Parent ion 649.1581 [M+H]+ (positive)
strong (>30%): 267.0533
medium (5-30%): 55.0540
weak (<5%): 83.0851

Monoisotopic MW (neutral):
648.1511
Candidate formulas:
C29H34Cl2N6O3S2 (-0.4 ppm), C18H31F6N8O5PS2 (+1.2 ppm), C37H25N6O2PS (+1.7 ppm), C27H26F6N4O6S (+4.8 ppm); 618 CHNOPSFCl formulas within 5 ppm
Top-ranked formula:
C29H34Cl2N6O3S2
What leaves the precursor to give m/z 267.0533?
C17H23ClN4S2
Canonical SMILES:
c1(NC(=O)c2cnc(N3CCC(C(=O)O)CC3)c(Cl)c2)nc(-c2cc(Cl)cs2)c(N2CCN(C3CCCCC3)CC2)s1
What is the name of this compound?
Avatrombopag
MS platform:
Orbitrap ID-X
Which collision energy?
NCE 45%
